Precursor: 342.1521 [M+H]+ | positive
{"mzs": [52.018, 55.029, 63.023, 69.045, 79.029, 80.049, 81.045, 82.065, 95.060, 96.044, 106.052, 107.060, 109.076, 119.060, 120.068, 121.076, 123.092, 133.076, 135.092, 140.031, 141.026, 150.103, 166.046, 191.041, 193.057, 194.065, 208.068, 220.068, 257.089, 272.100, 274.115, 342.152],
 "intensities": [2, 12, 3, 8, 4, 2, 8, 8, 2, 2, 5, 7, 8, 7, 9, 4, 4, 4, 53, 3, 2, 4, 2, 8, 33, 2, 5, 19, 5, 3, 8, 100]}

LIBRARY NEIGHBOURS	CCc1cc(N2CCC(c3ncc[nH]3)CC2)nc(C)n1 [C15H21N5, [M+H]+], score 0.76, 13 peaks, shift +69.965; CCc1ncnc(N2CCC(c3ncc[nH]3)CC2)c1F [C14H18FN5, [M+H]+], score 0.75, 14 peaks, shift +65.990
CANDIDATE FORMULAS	C14H22F3NO5 (-0.5 ppm), C18H17F2N5 (-1.1 ppm), C17H21F2NO4 (+2.8 ppm), C15H26F3NS2 (-3.1 ppm), C15H18F3N5O (-4.5 ppm); 21 CHNOPSFCl formulas within 5 ppm
FORMULA	C18H17F2N5
PRECURSOR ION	C18H18F2N5+
SMILES	c1(-c2ccc(N3CCC(c4ncc[nH]4)CC3)nn2)c(F)cccc1F
INSTRUMENT	Orbitrap ID-X, MSn scans merged into one pseudo-MS2
COLLISION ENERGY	stepped or merged NCE 20/40/45/60
